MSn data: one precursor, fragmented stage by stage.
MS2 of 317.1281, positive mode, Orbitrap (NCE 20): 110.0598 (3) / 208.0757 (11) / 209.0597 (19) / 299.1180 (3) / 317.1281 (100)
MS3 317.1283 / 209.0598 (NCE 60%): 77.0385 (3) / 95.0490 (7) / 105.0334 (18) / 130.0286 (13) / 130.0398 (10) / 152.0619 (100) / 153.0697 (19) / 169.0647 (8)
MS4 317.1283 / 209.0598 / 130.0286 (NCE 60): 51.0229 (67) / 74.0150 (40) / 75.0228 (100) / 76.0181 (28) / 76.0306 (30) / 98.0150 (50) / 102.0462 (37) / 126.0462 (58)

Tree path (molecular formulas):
C20H17N2O2+, minus C6H8N2 gives C14H9O2+
{"adduct": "[M+H]+", "formula": "C20H16N2O2", "smiles": "O=C(NCc1cccnc1)c1ccccc1C(=O)c1ccccc1", "name": "2-benzoyl-N-(3-pyridinylmethyl)benzamide"}
